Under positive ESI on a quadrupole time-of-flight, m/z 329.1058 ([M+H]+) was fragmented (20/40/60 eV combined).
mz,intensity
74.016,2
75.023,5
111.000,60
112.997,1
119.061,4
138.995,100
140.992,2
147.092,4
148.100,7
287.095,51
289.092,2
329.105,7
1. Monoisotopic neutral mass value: 328.0979
2. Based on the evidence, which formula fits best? C18H17ClN2O2
3. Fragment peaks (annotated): 287.095 C16H16ClN2O+, 138.995 C7H4ClO+, 111.000 C6H4Cl+
4. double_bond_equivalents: 11
5. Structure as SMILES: CC(=O)N1CCCN(C(=O)c2cccc(Cl)c2)c2ccccc21
